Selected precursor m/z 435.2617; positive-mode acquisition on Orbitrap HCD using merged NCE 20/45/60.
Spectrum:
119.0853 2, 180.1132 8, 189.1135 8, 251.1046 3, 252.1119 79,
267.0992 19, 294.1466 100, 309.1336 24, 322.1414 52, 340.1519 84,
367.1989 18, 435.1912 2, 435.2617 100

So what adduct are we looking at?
[M+H]+
Best-fit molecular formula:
C23H30N8O
Which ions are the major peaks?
322.1414 C16H16N7O+, 309.1336 C15H15N7O+, 294.1466 C15H16N7+
What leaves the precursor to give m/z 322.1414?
C7H15N
Any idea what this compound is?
Ribociclib
Assigned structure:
CN(C)C(=O)c1cc2cnc(Nc3ccc(N4CCNCC4)cn3)nc2n1C1CCCC1
